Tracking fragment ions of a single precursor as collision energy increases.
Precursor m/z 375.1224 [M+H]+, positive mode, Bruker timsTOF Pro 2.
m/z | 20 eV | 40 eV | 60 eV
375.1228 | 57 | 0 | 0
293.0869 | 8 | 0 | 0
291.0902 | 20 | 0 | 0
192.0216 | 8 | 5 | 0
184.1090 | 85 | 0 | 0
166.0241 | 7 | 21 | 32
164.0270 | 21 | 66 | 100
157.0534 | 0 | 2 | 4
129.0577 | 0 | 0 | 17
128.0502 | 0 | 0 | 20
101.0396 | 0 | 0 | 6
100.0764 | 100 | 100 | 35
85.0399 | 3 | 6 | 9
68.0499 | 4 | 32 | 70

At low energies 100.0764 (C5H10NO+) dominates the spectrum; 164.0270 (C9H7ClN+) does so at high energies.
Give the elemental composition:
C18H19ClN4O3
Molecule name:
2-(5-chloro-1H-indol-3-yl)-1-[(2R,4R)-4-methoxy-2-(5-methyl-1,3,4-oxadiazol-2-yl)pyrrolidin-1-yl]ethan-1-one
Tentative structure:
COC1CC(c2nnc(C)o2)N(C(=O)Cc2c[nH]c3ccc(Cl)cc23)C1
